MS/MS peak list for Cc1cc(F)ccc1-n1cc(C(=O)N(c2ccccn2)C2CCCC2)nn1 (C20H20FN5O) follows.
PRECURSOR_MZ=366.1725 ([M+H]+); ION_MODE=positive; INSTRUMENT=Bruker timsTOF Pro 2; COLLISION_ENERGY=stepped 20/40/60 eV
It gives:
Strong (>30%): 270.1050 [C15H13FN3O+]
Medium (5-30%): 135.0559 [C7H7N2O+], 125.0642, 148.0565, 338.1674, 176.0529, 107.0612, 298.1107 [C15H13FN5O+]
Ion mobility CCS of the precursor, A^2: 191.4
